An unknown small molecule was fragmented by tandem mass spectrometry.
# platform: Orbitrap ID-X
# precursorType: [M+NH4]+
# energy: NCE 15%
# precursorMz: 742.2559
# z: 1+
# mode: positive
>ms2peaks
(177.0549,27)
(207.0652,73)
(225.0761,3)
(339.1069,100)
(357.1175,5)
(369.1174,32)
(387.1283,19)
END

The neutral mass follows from [M+NH4]+ as 742.2559 - 18.0338 = 724.2221 Da.
Formula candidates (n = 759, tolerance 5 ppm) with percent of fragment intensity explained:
C43H33FN2O8 0.0 ppm, 100%
C37H41ClN2O9S -0.1 ppm, 100%
C29H37ClN8O12 +0.2 ppm, 100%
C35H34F6N2O8 +0.2 ppm, 100%
C33H40O18 +0.8 ppm, 100%
Candidate C33H40O18 preferred (+0.8 ppm, RDBE 14); candidates such as C43H33FN2O8 achieve the same coverage only with more heteroatom kinds.
Key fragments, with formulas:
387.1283 C17H23O10+, loss of C16H21NO8
369.1174 C17H21O9+, loss of C16H23NO9
357.1175 C16H21O9+, loss of C17H23NO9
339.1069 C16H19O8+, loss of C17H25NO10
207.0652 C11H11O4+, loss of C22H33NO14
177.0549 C10H9O3+, loss of C23H35NO15; feruloyl acylium
Substructures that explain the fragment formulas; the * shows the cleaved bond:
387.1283 *OCC1OC(OC(=O)C=Cc2cc(OC)c(O)c(OC)c2)C(O*)C(O)C1O
207.0652 *C(=O)C=Cc1cc(OC)c(O)c(OC)c1
177.0549 *C(=O)C=Cc1ccc(O)c(OC)c1
Taxonomic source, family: Brassicaceae
The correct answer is 1-Sinapoyl-2-feruloylgentiobiose, C33H40O18, SMILES COc1cc(C=CC(=O)OC2C(OC(=O)C=Cc3cc(OC)c(O)c(OC)c3)OC(COC3OC(CO)C(O)C(O)C3O)C(O)C2O)ccc1O.
